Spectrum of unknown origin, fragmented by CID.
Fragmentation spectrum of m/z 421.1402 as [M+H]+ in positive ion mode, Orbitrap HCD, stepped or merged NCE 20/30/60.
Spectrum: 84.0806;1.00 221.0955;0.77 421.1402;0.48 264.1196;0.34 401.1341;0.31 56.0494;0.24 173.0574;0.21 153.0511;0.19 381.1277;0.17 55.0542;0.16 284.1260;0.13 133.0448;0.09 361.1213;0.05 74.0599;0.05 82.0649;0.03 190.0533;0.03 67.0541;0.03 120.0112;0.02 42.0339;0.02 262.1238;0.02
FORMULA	C18H23F3N2O4S
SMILES	CNC(=O)CS(=O)(=O)C1CCN(C(=O)CCc2ccc(C(F)(F)F)cc2)CC1
